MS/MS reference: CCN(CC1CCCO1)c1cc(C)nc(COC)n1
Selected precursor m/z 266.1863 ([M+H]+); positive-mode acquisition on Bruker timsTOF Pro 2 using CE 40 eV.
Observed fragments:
Big peaks (above 30% of base peak):
163.111,182.130 [C9H16N3O+],266.187 [C14H24N3O2+],150.103 [C8H12N3+],135.080
Mid-size peaks (5-30%):
166.098 [C8H12N3O+],148.088 [C8H10N3+],162.103 [C9H12N3+],107.061 [C6H7N2+],194.130 [C10H16N3O+],136.088 [C7H10N3+],175.111,234.161 [C13H20N3O+],108.081 [C7H10N+],176.119 [C10H14N3+],108.068 [C6H8N2+],109.089 [C7H11N+],152.119 [C8H14N3+],123.093,193.133 [C11H17N2O+]
CCS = 165.3
